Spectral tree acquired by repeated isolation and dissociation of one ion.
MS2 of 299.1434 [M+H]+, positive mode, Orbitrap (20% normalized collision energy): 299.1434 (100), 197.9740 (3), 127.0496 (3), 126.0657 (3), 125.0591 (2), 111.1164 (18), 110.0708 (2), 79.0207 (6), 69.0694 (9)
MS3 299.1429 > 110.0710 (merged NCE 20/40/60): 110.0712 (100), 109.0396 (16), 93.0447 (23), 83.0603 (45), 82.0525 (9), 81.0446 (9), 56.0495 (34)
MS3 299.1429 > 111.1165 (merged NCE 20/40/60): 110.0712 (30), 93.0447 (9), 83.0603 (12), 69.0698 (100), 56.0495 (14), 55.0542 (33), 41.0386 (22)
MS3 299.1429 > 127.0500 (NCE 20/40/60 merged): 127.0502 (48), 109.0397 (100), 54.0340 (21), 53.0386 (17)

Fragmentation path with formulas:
C14H23N2O3S+ -(C6H8N2O3S)-> C8H15+
FORMULA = C14H22N2O3S
SMILES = CC1CC(C)CC(c2nc(C3(S(C)(=O)=O)CC3)no2)C1
